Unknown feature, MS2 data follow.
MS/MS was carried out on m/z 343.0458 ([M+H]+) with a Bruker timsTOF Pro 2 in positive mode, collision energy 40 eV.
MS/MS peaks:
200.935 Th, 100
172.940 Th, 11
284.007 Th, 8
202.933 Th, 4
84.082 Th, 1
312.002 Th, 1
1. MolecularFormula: C14H16BrFN2O2
2. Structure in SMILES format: CNC(=O)C1CCCN(C(=O)c2cc(F)cc(Br)c2)C1
